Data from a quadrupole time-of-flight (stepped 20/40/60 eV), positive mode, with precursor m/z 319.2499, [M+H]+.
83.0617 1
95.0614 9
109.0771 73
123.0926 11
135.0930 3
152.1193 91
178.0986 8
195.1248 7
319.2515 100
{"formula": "C18H30N4O", "precursor_ion": "C18H31N4O+", "smiles": "n1cc2c(n1C)CCCN(C(=O)NC(CCC)C1CCCC1)C2"}
